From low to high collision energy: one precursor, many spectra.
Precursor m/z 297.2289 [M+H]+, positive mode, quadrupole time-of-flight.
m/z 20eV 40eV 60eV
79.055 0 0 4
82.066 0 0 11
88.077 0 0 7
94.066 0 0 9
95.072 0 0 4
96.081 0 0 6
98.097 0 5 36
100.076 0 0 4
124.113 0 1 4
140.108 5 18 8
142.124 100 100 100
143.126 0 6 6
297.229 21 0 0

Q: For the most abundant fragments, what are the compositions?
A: 142.124 C8H16NO+, 140.108 C8H14NO+, 98.097 C6H12N+, 82.066 C5H8N+
Q: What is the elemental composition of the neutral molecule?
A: C15H28N4O2
Q: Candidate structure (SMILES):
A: C(CO)N1CCC(CN(C)Cc2noc(C(C)C)n2)CC1
